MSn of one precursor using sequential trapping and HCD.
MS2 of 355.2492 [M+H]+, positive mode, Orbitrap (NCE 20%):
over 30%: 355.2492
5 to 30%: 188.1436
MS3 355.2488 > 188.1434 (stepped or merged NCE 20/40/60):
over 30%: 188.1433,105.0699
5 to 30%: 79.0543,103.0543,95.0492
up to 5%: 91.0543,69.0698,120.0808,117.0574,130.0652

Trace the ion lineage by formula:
C21H31N4O+ -(C8H13N3O)-> C13H18N+
Identify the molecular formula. C21H30N4O. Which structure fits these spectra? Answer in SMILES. Cc1c(CCC(=O)NC2CCN(CCc3ccccc3)CC2)cnn1C.
